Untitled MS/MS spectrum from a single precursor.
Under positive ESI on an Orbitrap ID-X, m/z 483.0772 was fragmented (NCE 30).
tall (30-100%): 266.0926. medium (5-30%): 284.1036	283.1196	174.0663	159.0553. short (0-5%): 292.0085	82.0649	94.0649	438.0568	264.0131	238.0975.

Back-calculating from [M+H]+, 483.0772 - 1.0073 yields a neutral mass of 482.0699 Da.
The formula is C21H19BrN6O3 (-0.6 ppm, RDBE 15).
The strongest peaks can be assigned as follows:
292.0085 C12H11BrN3O+, loss of C9H9N3O2
283.1196 C15H15N4O2+, loss of C6H5BrN2O
266.0926 C15H12N3O2+, loss of C6H8BrN3O
174.0663 C9H8N3O+, loss of C12H12BrN3O2
159.0553 C9H7N2O+, loss of C12H13BrN4O2
94.0649 C6H8N+, loss of C15H12BrN5O3
82.0649 C5H8N+, loss of C16H12BrN5O3
Proposed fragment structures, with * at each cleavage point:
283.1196 *C1CC2CC2N1C(=O)Cn1nc(C(N)=O)c2ccccc21
174.0663 *Cn1nc(C(N)=O)c2ccccc21
82.0649 *C1CC2CC2N1*
The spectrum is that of Complement factor D-IN-1, C21H19BrN6O3, SMILES NC(=O)c1nn(CC(=O)N2C(C(=O)Nc3cccc(Br)n3)CC3CC32)c2ccccc12.
